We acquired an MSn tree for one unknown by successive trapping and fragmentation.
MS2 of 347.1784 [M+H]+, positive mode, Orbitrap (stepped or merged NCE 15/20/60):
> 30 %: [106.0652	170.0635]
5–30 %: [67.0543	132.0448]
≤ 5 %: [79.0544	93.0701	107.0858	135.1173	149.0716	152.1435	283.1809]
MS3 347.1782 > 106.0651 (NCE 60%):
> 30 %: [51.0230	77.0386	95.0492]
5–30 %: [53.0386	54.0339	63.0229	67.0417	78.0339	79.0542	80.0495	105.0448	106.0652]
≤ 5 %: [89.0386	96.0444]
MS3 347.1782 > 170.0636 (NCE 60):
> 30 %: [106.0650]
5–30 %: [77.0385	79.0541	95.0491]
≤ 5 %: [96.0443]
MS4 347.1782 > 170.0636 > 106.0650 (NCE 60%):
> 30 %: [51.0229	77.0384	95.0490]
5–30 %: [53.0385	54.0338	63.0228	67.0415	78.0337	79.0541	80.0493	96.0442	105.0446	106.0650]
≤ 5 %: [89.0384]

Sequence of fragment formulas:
C19H27N2O2S+ -(C12H19NO2S)-> C7H8N+
C19H27N2O2S+ -(C11H15NO)-> C8H12NOS+ -(CH4OS)-> C7H8N+
Q: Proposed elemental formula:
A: C19H26N2O2S
Q: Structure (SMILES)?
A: C[S+]([O-])Cc1ccccc1NC(=O)NC1CC2CC1C1CCCC21
